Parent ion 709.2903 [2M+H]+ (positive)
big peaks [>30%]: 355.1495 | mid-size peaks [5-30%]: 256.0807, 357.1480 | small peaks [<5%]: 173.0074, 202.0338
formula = C17H23FN2O3S
smiles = Cc1cccc(F)c1S(=O)(=O)N1CCCC(N2CCCCC2=O)C1
name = 1'-(2-fluoro-6-methylbenzenesulfonyl)-[1,3'-bipiperidin]-2-one
instrument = Bruker timsTOF Pro 2
collision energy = 20/40/60 eV combined
ccs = 251.6
